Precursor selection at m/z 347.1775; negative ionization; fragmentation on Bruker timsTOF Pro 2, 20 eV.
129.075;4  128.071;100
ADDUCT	[M-H]-
FORMULA	C19H25FN2O3
RDBE	8
SMILES	O=C(O)C1CCN(C(=O)NC(c2cccc(F)c2)C2CCCC2)CC1
